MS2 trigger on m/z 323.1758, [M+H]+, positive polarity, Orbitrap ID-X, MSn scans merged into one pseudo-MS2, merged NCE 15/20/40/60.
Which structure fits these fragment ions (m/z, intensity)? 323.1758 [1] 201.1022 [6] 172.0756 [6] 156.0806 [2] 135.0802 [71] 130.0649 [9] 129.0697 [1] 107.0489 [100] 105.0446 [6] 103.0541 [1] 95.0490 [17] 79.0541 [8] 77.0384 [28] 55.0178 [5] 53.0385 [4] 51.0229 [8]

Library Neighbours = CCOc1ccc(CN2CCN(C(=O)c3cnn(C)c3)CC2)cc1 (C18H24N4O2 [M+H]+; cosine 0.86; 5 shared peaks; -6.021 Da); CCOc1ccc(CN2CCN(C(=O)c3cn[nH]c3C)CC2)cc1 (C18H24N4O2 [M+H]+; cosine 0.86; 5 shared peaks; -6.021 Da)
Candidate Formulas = C12H24ClFN6O (+0.3 ppm), C20H22N2O2 (+1.2 ppm), C17H23FN2O3 (-2.3 ppm), C15H23ClN6 (+3.9 ppm), C19H27ClO2 (-4.5 ppm); 15 CHNOPSFCl formulas within 5 ppm
Formula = C20H22N2O2
Fragments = 135.0802 C9H11O+, 130.0649 C9H8N+, 107.0489 C7H7O+, 95.0490 C6H7O+, 77.0384 C6H5+
Diagnostic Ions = 107.0489 = hydroxybenzyl, 77.0384 = phenyl
Smiles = CCOc1ccc(CNC(=O)CCc2cccc3[nH]ccc23)cc1
Name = N-[(4-ETHOXYPHENYL)METHYL]-3-(1H-INDOL-4-YL)PROPANAMIDE
